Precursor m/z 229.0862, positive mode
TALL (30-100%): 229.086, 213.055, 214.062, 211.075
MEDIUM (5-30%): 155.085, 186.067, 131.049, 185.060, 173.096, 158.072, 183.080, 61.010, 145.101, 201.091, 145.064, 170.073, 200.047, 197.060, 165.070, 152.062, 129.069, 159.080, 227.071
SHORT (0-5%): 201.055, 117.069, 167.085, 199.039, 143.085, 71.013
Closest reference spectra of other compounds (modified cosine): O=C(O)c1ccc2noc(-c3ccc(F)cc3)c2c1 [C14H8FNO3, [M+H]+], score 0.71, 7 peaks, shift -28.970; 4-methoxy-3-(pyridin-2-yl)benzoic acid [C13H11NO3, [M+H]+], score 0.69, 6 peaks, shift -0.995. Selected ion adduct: [M+H]+. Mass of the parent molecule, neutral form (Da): 228.0786. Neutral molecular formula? C14H12O3. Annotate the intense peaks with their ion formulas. 214.062 C13H10O3+, 213.055 C13H9O3+, 211.075 C14H11O2+, 186.067 C12H10O2+, 185.060 C12H9O2+, 183.080 C13H11O+, 158.072 C11H10O+, 155.085 C12H11+. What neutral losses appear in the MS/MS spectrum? CH3 (a methyl radical) to 214.062; H2O (water) to 211.075. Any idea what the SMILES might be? CC1(C)C=Cc2cc3ccc(=O)oc3cc2O1. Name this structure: Xanthyletin. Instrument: Orbitrap ID-X. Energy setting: NCE 45.
